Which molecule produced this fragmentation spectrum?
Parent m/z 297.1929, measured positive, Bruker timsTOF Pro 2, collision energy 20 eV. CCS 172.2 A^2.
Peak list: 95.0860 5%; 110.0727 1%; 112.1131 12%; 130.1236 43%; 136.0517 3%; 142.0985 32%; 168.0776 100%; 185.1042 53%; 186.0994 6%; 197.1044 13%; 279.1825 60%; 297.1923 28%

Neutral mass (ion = [M+H]+): 297.1929 - 1.0073 = 296.1856 Da.
Only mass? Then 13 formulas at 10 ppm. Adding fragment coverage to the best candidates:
C14H24N4O3 +2.6 ppm, 100%
C12H29N2O4P -2.9 ppm, 97%
C9H25ClN8O +5.5 ppm, 86%
Assigned: C14H24N4O3; ppm error +2.6; rings + double bonds 5.
The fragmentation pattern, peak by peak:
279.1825 C14H23N4O2+, loss of water (H2O)
185.1042 C7H13N4O2+, loss of C7H12O
168.0776 C7H10N3O2+, loss of C7H15NO
142.0985 C6H12N3O+, loss of C8H13NO2
130.1236 C7H16NO+, loss of C7H9N3O2
The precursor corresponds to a C14H24N4O3 species with structure C1(O)CCCCC1CNC(=O)Nc1ccn(CCOC)n1.
